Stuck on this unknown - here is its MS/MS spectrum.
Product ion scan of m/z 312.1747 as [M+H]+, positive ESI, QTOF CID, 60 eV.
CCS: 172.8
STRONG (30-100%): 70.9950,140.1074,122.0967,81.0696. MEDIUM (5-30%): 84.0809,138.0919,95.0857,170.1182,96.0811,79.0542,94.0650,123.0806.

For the [M+H]+ case the neutral comes to 312.1747 - 1.0073 = 311.1674 Da.
Taking C15H25N3O2S from the 24 candidates at 10 ppm (+2.2 ppm error, RDBE 5).
MS2 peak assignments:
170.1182 C9H16NO2+, loss of C6H10N2S
140.1074 C8H14NO+, loss of C7H12N2OS
138.0919 C8H12NO+, loss of C7H14N2OS
122.0967 C8H12N+, loss of C7H14N2O2S
96.0811 C6H10N+, loss of C9H16N2O2S
95.0857 C7H11+, loss of C8H15N3O2S
84.0809 C5H10N+, loss of C10H16N2O2S; tetrahydropyridinium (piperidine type)
81.0696 C6H9+, loss of C9H17N3O2S
79.0542 C6H7+, loss of C9H19N3O2S
Annotation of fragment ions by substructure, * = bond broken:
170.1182 *CN1CCCCC1CCC(=O)O*
140.1074 *C(=O)CCC1CCCCN1*
138.0919 *C(=O)CCC1CCCCN1*
122.0967 *CCC1CCCCN1C*
Identified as CC(C)(C)OC(=O)CCC1CCCCN1Cc1csnn1 (molecular formula C15H25N3O2S).
